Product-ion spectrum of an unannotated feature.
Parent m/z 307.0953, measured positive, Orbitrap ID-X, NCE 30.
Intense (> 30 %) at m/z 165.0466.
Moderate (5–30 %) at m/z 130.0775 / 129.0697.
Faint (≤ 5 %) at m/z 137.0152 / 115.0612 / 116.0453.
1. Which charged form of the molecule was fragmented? [M+H]+
2. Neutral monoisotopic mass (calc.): 306.0884
3. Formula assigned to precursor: C14H16ClN4O2+
4. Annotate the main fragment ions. 165.0466 C10H10Cl+, 130.0775 C10H10+, 129.0697 C10H9+
5. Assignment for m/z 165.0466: C10H10Cl+
6. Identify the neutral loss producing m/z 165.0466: C4H6N4O2
7. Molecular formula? C14H15ClN4O2
8. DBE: 9
9. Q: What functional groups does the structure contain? amide; benzene ring; aryl chloride
10. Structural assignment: C1(C(=O)NCc2n[nH]c(=O)[nH]2)(c2cccc(Cl)c2)CCC1
